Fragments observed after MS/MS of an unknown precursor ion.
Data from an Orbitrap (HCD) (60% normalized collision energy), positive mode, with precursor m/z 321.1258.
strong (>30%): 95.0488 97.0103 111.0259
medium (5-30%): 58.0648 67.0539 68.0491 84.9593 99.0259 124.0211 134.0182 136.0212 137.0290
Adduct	[M+H]+
Neutral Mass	320.1195
Precursor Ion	C16H21N2O3S+
Fragments	111.0259 C6H7S+; 99.0259 C5H7S+; 97.0103 C5H5S+; 95.0488 C6H7O+; 67.0539 C5H7+
Formula	C16H20N2O3S
Rdbe	8
Groups	urea; morpholine; furan; thiophene
Smiles	c1sccc1C1CN(C(=O)NCCc2ccco2)CC(C)O1
